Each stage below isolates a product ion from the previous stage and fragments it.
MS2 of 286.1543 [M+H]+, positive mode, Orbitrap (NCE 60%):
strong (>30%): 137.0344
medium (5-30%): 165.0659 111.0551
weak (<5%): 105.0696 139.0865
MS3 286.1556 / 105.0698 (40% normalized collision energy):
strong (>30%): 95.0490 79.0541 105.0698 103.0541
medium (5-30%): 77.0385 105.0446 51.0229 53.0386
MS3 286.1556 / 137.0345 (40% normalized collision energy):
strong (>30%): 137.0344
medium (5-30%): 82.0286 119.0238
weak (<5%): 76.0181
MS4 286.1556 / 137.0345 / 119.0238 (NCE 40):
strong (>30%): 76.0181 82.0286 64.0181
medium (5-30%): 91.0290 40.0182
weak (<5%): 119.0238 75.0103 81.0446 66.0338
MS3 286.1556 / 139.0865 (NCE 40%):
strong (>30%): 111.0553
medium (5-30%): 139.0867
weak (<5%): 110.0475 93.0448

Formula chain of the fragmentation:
C16H20N3O2+, minus C8H11N3O2 gives C8H9+
C16H20N3O2+, minus C10H15N gives C6H5N2O2+, minus H2O gives C6H3N2O+
C16H20N3O2+, minus C9H9NO gives C7H11N2O+
formula	C16H19N3O2
smiles	CCn1cc(NC(=O)NC(C)c2ccccc2)ccc1=O
